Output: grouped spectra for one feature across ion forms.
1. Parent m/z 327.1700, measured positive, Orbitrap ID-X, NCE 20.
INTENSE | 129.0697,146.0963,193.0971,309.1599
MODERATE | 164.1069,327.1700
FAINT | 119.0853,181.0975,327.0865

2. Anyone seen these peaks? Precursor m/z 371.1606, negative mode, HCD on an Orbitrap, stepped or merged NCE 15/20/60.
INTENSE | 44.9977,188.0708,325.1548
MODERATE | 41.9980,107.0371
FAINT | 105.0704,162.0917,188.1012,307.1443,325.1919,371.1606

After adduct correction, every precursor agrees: 326.1627 from 327.1700 as [M+H]+; 326.1624 from 371.1606 as [M+HCOO]-.
Neutral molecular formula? C19H22N2O3. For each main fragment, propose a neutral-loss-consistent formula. from the [M+H]+ precursor, 309.1599 C19H21N2O2+, 193.0971 C10H13N2O2+, 164.1069 C10H14NO+, 146.0963 C10H12N+, 129.0697 C10H9+. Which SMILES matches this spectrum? N(CC1(O)Cc2ccccc2C1)C(=O)Nc1ccc(OCC)cc1.
